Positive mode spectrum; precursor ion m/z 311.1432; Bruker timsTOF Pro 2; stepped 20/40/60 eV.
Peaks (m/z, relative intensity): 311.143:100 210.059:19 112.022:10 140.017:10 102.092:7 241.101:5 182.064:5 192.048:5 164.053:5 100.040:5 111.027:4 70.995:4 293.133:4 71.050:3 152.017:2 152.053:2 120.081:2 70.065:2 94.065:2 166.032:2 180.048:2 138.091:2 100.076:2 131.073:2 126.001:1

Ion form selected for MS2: [M+H]+. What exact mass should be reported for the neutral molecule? 310.1351. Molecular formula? C15H22N2O3S. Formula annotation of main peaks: 241.101 C11H17N2O2S+; 210.059 C10H12NO2S+; 192.048 C10H10NOS+; 182.064 C9H12NOS+; 164.053 C9H10NS+; 140.017 C6H6NOS+; 112.022 C5H6NS+; 102.092 C5H12NO+. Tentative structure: COC1CCN(C(=O)c2sc(C3CCCOC3)nc2C)C1.
